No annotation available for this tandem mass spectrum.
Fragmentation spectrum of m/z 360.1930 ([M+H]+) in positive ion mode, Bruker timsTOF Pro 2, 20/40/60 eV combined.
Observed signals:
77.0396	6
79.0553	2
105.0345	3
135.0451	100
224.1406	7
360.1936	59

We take [M+H]+, so the intact neutral weighs 360.1930 - 1.0073 = 359.1857 Da.
Mass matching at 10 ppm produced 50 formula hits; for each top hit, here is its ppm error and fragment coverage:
C16H26FN3O5 +0.2 ppm, 100%
C17H30NO5P -1.2 ppm, 100%
C12H25N9O2S +1.5 ppm, 100%
C19H25N3O4 +3.4 ppm, 100%
Candidate C19H25N3O4 preferred (+3.4 ppm, RDBE 9); candidates such as C16H26FN3O5 achieve the same coverage only with more heteroatom kinds.
The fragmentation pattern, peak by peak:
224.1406 C11H18N3O2+, loss of C8H8O2
135.0451 C8H7O2+, loss of C11H19N3O2; methylenedioxybenzyl or methoxybenzoyl
105.0345 C7H5O+, loss of C12H21N3O3
77.0396 C6H5+, loss of C13H21N3O4; phenyl
Substructures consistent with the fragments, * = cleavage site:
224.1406 *OCC(O)CN1CCC(c2c[nH]cn2)CC1
135.0451 *Cc1ccc2c(c1)OCO2
Assigned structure OC(COCc1ccc2c(c1)OCO2)CN1CCC(c2c[nH]cn2)CC1; molecular formula C19H25N3O4.
